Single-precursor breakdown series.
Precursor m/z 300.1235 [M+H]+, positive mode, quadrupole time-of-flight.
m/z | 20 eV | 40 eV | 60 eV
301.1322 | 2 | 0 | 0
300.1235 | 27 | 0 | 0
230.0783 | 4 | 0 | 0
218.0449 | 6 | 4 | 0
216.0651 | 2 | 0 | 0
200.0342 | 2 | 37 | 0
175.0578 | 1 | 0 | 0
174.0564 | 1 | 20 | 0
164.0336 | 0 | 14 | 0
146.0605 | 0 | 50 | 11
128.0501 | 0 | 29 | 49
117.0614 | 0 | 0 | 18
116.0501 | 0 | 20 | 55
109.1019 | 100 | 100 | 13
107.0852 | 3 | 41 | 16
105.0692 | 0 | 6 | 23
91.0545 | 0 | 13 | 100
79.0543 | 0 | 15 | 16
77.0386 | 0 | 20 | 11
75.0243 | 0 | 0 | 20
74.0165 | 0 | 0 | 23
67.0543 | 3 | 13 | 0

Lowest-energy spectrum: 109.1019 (C8H13+) on top. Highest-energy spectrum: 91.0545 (C7H7+) on top.
Question: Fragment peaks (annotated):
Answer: 200.0342 C11H6NO3+; 174.0564 C10H8NO2+; 164.0336 C8H6NO3+; 146.0605 C9H8NO+; 128.0501 C9H6N+; 116.0501 C8H6N+; 109.1019 C8H13+; 107.0852 C8H11+
Question: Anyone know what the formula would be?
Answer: C17H17NO4
Question: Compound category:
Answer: Benzene and substituted derivatives
Question: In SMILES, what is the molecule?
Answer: CC1=CC(C)C2C(=O)N(c3ccc(C(=O)O)cc3)C(=O)C2C1
